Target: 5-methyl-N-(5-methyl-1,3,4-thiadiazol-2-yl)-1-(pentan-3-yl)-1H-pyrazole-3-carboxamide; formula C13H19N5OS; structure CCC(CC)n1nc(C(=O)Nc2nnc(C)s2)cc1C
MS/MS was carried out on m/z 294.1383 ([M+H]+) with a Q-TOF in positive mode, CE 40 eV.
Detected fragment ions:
MODERATE [5-30%]:
179.118 116.028
INTENSE [above 30% of base peak]:
109.040
Ion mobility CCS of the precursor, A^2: 171.1
